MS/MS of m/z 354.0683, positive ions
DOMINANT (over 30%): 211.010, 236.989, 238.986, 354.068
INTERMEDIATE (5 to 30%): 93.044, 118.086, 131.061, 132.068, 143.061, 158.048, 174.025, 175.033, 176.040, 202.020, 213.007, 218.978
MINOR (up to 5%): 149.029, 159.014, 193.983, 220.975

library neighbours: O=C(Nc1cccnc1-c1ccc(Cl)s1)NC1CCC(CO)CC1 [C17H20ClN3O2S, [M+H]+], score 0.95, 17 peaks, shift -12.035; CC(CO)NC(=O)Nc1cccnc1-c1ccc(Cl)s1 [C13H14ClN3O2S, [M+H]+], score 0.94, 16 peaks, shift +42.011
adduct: [M+H]+
formula: C15H16ClN3O3S
precursor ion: C15H17ClN3O3S+
rdbe: 9
smiles: O=C(Nc1cccnc1-c1ccc(Cl)s1)NC1(CO)CCOC1
instrument: Bruker timsTOF Pro 2
collision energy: stepped 20/40/60 eV
ccs: 178.4
